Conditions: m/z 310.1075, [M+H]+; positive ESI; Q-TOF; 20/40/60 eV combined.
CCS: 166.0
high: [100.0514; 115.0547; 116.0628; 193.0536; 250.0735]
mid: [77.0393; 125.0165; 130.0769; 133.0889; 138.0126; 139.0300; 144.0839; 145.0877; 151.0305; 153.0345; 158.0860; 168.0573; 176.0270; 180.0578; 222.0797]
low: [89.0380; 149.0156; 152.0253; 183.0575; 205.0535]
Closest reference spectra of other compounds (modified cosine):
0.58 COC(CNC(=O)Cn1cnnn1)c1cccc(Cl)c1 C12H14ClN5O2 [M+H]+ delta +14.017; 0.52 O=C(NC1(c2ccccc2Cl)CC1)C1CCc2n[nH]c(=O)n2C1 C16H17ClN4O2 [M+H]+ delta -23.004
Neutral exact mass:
309.0993
So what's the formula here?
C13H16ClN5O2
Formula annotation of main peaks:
180.0578 C10H11ClN+, 176.0270 C10H7ClN+, 168.0573 C9H11ClN+, 151.0305 C9H8Cl+, 139.0300 C8H8Cl+, 125.0165 C7H6Cl+, 116.0628 C9H8+, 115.0547 C9H7+
Diagnostic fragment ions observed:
125.0165 = chlorobenzyl, 77.0393 = phenyl
Connectivity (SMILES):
COC(c1ccc(Cl)cc1)C(C)NC(=O)Cn1cnnn1
